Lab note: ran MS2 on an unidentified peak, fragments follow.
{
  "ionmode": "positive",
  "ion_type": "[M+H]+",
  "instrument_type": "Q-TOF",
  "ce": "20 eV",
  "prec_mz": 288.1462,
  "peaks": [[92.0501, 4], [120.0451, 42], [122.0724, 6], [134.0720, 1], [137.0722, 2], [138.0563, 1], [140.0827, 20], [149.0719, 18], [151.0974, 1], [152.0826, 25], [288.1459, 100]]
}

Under [M+H]+, neutral M equals 288.1462 - 1.0073 = 287.1389 Da.
With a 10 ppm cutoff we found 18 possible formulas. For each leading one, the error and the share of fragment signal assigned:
C11H18FN5O3 -1.5 ppm, 100%
C14H17N5O2 +2.4 ppm, 100%
C12H22N3O3P -3.3 ppm, 100%
C9H23FN3O4P -7.3 ppm, 100%
C11H21N5O2S -9.3 ppm, 100%
Rather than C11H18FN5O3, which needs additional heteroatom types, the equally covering C14H17N5O2 is selected (+2.4 ppm, RDBE 9).
Which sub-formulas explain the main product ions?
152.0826 C7H10N3O+, loss of C7H8N2O
149.0719 C8H9N2O+, loss of C6H9N3O
140.0827 C6H10N3O+, loss of C8H8N2O
122.0724 C6H8N3+, loss of C8H10N2O2
120.0451 C7H6NO+, loss of C7H12N4O
92.0501 C6H6N+, loss of C8H12N4O2
Parts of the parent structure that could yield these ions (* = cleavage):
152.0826 *CC1CCOC1c1ncn[nH]1
149.0719 *CNC(=O)c1cccnc1C
140.0827 *C1CCOC1c1ncn[nH]1
120.0451 *C(=O)c1cccnc1C
Final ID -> C1(CNC(=O)c2cccnc2C)CCOC1c1ncn[nH]1 | C14H17N5O2
